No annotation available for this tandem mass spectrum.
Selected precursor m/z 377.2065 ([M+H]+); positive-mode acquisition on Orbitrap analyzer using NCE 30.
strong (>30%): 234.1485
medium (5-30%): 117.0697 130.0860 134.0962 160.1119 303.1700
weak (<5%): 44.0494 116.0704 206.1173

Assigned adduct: [M+H]+. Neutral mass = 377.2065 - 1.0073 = 376.1992 Da.
Within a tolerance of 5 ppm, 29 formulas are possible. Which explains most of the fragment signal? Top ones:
C10H26F2N8O5 -0.5 ppm, 92%
C18H30F2N2O2S -1.0 ppm, 100%
C14H29N6O4P +1.2 ppm, 100%
C20H28N2O5 -1.6 ppm, 100%
C13H25FN8O4 +2.5 ppm, 100%
Rather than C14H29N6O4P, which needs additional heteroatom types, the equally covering C20H28N2O5 is selected (-1.6 ppm, RDBE 8).
Explaining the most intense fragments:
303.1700 C17H23N2O3+, loss of C3H6O2
234.1485 C14H20NO2+, loss of C6H9NO3
160.1119 C11H14N+, loss of C9H15NO5
134.0962 C9H12N+, loss of C11H17NO5
130.0860 C6H12NO2+, loss of C14H17NO3
117.0697 C9H9+, loss of C11H20N2O5
Suggested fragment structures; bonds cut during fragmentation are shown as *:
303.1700 *C(CCc1ccccc1)NC(C)C(=O)N1CCCC1C(=O)O
234.1485 *C(C)NC(CCc1ccccc1)C(=O)OCC
160.1119 *C(C)NC(*)CCc1ccccc1
134.0962 *NC(*)CCc1ccccc1
Compound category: Carboxylic acids and derivatives / Amino acids, peptides, and analogues
Which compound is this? enalapril, C20H28N2O5, SMILES CCOC(=O)C(CCc1ccccc1)NC(C)C(=O)N1CCCC1C(=O)O.
